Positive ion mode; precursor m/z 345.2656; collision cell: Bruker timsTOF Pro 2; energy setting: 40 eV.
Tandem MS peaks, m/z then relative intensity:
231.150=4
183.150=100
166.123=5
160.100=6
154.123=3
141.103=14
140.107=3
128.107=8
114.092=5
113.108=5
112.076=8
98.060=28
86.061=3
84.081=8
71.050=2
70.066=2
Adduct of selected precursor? [M+H]+. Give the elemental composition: C20H32N4O. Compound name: 1-(4-amino-2-methylpiperidin-1-yl)-4-(4-phenylpiperazin-1-yl)butan-1-one. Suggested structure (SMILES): CC1CC(N)CCN1C(=O)CCCN1CCN(c2ccccc2)CC1.
